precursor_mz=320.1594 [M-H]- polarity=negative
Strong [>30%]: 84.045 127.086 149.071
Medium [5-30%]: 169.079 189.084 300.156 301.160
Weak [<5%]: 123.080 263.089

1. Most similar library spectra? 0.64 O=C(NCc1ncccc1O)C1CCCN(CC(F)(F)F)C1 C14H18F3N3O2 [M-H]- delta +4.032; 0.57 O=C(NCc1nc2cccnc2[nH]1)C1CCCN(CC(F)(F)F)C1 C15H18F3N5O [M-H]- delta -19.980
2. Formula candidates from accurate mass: C15H26F2NO2P (-0.8 ppm), C14H22F3N3O2 (+0.8 ppm), C16H23N3O4 (-6.8 ppm), C20H20FN3 (+7.9 ppm); 26 CHNOPSFCl formulas within 10 ppm
3. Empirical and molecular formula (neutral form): C14H22F3N3O2
4. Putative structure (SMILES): O=C(NCCNC(=O)C1CCN(CC(F)(F)F)CC1)C1CC1
5. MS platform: Bruker timsTOF Pro 2
6. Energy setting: 40 eV
7. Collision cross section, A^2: 175.5
